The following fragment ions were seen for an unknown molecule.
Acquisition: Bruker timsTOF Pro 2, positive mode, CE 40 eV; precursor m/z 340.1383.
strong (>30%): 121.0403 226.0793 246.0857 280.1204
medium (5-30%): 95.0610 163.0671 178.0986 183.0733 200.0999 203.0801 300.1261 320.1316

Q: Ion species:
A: [M+H]+
Q: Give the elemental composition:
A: C15H16F3N5O
Q: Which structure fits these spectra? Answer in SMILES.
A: O=C(NCC1CCc2nc(C(F)(F)F)cn2C1)Nc1cccnc1
